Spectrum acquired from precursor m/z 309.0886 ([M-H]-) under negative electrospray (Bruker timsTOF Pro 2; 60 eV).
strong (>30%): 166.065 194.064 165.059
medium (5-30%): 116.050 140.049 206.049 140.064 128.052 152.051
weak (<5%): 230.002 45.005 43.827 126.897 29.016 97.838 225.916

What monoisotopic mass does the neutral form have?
310.0954
Ion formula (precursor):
C17H13N2O4-
Determine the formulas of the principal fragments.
206.049 C13H6N2O-, 194.064 C13H8NO-, 166.065 C12H8N-, 165.059 C12H7N-, 128.052 C9H6N-
Label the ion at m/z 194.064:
C13H8NO-
Loss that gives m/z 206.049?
C4H7O3
Formula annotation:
C17H14N2O4
Double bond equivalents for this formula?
12
List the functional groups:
carboxylic acid; amide; benzene ring; pyridine; furan
Deduced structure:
CC(NC(=O)c1cc(-c2ccco2)nc2ccccc12)C(=O)O
